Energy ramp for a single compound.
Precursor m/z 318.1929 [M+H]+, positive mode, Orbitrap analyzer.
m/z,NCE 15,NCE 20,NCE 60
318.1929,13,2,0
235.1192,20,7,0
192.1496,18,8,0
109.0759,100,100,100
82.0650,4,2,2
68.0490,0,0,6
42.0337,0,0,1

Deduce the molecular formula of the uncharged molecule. C16H23N5O2
Top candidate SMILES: COc1cnc(OC2CCN(Cc3cn(C)nc3C)CC2)nc1
Title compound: 2-({1-[(1,3-dimethyl-1H-pyrazol-4-yl)methyl]piperidin-4-yl}oxy)-5-methoxypyrimidine
